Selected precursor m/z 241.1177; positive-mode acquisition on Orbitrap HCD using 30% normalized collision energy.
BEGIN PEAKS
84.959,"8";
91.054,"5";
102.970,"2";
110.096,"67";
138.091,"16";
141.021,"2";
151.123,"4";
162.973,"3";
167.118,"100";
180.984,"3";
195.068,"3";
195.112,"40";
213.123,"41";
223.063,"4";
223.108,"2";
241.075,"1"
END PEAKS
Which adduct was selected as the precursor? [M+H]+
Top-ranked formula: C11H16N2O4
Parent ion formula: C11H17N2O4+
